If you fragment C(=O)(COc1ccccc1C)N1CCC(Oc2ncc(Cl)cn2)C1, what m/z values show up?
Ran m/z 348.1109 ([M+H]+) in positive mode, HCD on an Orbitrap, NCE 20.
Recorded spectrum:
[peak 70.0647 0.42, peak 121.0645 0.33, peak 149.0594 0.31, peak 190.1224 1.00, peak 218.1176 0.82, peak 348.1103 0.28]
